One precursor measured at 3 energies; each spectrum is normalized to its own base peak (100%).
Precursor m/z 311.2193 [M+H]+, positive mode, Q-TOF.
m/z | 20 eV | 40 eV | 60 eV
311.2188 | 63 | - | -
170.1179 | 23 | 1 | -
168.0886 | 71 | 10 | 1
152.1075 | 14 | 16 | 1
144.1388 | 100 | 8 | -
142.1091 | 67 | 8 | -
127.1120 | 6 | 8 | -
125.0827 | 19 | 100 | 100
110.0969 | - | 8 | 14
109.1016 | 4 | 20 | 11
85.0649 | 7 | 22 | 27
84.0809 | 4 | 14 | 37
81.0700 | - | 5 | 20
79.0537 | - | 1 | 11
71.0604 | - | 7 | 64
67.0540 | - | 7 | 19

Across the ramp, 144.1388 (C8H18NO+) is the base peak at the low end and 125.0827 (C5H9N4+) at the high end.
fragments: 170.1179 C9H16NO2+, 168.0886 C6H10N5O+, 152.1075 C9H14NO+, 144.1388 C8H18NO+, 142.1091 C5H12N5+, 125.0827 C5H9N4+, 110.0969 C7H12N+, 109.1016 C8H13+
formula: C14H26N6O2
smiles: CN(C)c1nnc(CNC(=O)N2CCCC2(C)CCCO)[nH]1
name: N-{[5-(dimethylamino)-4H-1,2,4-triazol-3-yl]methyl}-2-(3-hydroxypropyl)-2-methylpyrrolidine-1-carboxamide
